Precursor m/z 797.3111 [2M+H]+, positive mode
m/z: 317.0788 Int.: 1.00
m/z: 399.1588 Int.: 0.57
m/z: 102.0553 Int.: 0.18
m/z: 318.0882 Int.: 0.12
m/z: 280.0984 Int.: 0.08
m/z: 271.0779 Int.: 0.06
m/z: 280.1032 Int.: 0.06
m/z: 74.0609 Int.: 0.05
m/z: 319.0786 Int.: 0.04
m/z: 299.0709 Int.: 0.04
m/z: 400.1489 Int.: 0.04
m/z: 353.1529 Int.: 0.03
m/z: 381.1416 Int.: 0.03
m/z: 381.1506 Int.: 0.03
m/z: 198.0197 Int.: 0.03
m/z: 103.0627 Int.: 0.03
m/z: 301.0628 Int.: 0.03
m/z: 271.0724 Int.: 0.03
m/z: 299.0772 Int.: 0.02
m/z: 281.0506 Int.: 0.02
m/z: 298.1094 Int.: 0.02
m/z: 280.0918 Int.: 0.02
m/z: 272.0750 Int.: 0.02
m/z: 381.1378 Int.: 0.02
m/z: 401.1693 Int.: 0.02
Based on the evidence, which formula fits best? C18H26N2O6S. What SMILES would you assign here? CC(O)C(NC(=O)c1cccc(S(=O)(=O)N(C)C2CCCCC2)c1)C(=O)O. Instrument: Bruker timsTOF Pro 2. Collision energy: 40 eV. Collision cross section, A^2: 275.7.
